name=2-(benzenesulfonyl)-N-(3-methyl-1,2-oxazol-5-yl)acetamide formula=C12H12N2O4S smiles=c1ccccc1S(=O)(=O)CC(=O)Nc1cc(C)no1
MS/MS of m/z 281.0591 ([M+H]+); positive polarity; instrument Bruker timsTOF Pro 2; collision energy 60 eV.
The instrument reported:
77.039 (100) [C6H5+] / 81.045 (3) [C4H5N2+] / 82.029 (27) [C4H4NO+] / 98.048 (5) [C4H6N2O+] / 99.055 (11) [C4H7N2O+]
